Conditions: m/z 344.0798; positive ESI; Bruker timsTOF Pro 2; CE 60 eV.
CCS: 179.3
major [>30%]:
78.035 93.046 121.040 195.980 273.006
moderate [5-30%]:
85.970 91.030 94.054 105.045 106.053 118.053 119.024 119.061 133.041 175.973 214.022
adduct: [M+H]+
neutral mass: 343.0715
fragments: 273.006 C9H4F3N4OS+; 195.980 C4HF3N3OS+; 175.973 C4F2N3OS+; 133.041 C7H5N2O+; 121.040 C6H5N2O+
formula: C13H12F3N5OS
groups: amide, aniline nitrogen, pyridine, trifluoromethyl
smiles: O=C(Nc1nnc(C(F)(F)F)s1)c1ccc(NCC2CC2)nc1
